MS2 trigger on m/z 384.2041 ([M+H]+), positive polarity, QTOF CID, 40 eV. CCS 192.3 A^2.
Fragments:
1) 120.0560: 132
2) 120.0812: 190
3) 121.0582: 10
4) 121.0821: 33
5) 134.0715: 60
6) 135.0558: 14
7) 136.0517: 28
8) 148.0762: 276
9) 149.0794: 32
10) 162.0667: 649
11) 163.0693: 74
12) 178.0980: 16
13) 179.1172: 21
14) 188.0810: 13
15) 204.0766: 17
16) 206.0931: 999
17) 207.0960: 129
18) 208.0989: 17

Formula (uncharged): C20H25N5O3
Enter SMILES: CNC(=O)c1ccc(CN(C)C(=O)Nc2cccnc2N2CCOCC2)cc1
Compound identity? N-methyl-4-{[methyl({[2-(morpholin-4-yl)pyridin-3-yl]carbamoyl})amino]methyl}benzamide
